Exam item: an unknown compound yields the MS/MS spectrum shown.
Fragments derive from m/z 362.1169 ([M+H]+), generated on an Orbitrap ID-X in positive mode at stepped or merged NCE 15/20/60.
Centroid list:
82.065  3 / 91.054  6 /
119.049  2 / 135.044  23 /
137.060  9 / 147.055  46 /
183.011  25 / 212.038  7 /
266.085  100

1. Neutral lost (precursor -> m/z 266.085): C4H4N2O
2. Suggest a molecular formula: C17H19N3O4S
3. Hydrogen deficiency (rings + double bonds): 10
4. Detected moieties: sulfonamide; benzene ring; piperidine
5. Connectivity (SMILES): O=S(=O)(c1ccc2c(c1)CCO2)N1CCCC(Oc2cccnn2)C1
